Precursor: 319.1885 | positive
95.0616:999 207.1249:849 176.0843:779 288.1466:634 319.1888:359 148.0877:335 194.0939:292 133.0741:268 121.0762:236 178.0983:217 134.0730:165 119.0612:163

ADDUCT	[M+H]+
CANDIDATE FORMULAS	C15H22N6O2 (+2.5 ppm), C14H27ClN4O2 (-3.2 ppm), C17H31ClOS (+8.8 ppm); 25 CHNOPSFCl formulas within 10 ppm
FORMULA	C15H22N6O2
FRAGMENTS	207.1249 C10H15N4O+; 176.0843 C9H10N3O+; 95.0616 C5H7N2+
SMILES	CC(C)c1nc(CNC2CC(=O)N(C)C2c2ccnn2C)no1
INSTRUMENT	Bruker timsTOF Pro 2
COLLISION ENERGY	stepped 20/40/60 eV
CCS	179.8
